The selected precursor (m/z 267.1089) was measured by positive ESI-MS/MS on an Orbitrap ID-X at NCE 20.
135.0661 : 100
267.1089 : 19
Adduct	[M+H]+
Formula	C11H14N4O4
Smiles	Nc1ncnc2c1ccn2C1OC(CO)C(O)C1O
Name	tubercidin
Main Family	Streptomycetaceae
